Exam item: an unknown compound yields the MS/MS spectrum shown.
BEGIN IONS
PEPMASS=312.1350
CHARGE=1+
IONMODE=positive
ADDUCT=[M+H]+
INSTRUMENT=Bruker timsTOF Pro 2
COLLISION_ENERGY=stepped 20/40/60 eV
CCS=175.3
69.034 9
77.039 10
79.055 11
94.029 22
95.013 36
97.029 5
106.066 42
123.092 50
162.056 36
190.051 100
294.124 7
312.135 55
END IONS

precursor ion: C17H18N3O3+
fragments: 190.051 C10H8NO3+, 123.092 C7H11N2+, 106.066 C7H8N+
formula: C17H17N3O3
groups: amide; pyridine; furan
smiles: Cc1cccc(CNC(=O)Cc2nc(-c3ccco3)oc2C)n1
